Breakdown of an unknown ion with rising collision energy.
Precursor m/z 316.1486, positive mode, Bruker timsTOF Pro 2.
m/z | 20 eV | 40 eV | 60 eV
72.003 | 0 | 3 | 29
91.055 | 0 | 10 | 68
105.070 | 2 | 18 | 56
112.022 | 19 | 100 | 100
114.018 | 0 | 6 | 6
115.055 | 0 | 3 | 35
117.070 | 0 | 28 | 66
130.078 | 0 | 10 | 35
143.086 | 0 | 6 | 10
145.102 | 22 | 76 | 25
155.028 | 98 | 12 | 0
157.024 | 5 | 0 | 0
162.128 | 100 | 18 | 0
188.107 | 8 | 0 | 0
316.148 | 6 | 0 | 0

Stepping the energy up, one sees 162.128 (C11H16N+) lose its lead to 112.022 (C5H6NS+).
adduct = [M+H]+
fragments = 162.128 C11H16N+; 155.028 C6H7N2OS+; 145.102 C11H13+; 130.078 C10H10+; 117.070 C9H9+; 115.055 C9H7+; 112.022 C5H6NS+; 105.070 C8H9+
formula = C17H21N3OS
smiles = c1(CNC(=O)N2Cc3ccccc3CC2CC)nc(C)cs1
